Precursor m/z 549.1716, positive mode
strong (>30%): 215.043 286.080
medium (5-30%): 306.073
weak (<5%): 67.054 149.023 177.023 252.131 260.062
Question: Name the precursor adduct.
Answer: [2M+Na]+
Question: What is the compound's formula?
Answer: C12H13N3O4
Question: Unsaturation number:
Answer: 8
Question: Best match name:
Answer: (2S)-2-[2-(2-oxo-2,3-dihydro-1H-1,3-benzodiazol-1-yl)acetamido]propanoic acid
Question: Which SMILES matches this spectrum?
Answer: N(C(=O)Cn1c(=O)[nH]c2ccccc21)C(C)C(=O)O
Question: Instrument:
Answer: Bruker timsTOF Pro 2
Question: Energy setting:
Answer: 40 eV
Question: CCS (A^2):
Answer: 217.8
